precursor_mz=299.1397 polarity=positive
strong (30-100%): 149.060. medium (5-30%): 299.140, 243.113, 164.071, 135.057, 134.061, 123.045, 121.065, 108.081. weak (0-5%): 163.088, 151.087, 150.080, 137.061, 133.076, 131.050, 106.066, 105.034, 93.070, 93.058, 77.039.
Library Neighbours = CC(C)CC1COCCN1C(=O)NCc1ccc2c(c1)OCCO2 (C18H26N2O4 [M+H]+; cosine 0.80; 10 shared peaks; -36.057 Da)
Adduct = [M+H]+
Neutral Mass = 298.1317
Candidate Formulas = C17H18N2O3 (+2.3 ppm), C14H22ClF3O (+4.3 ppm), C10H15FN8O2 (+7.5 ppm); 33 CHNOPSFCl formulas within 10 ppm
Formula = C17H18N2O3
Smiles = O1CCOc2ccc(CNC(=O)c3ccncc3CC)cc21
Instrument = Bruker timsTOF Pro 2
Collision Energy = 40 eV
Ccs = 179.2
